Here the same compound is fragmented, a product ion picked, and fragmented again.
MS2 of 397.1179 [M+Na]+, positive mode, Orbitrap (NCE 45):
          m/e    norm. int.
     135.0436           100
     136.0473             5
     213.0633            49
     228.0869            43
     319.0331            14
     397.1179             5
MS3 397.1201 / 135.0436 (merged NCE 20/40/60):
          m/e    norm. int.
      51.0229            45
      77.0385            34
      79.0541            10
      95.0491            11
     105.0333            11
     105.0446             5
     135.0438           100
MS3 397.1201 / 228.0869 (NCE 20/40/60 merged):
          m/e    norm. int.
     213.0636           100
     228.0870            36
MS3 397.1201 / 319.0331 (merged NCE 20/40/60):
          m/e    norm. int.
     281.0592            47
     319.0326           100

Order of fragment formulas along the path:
C19H22N2NaO4S+, minus C8H9O2S gives C11H13N2NaO2+
FORMULA: C19H22N2O4S
SMILES: COc1ccc(NS(=O)(=O)CCc2ccccc2)cc1N1CCCC1=O
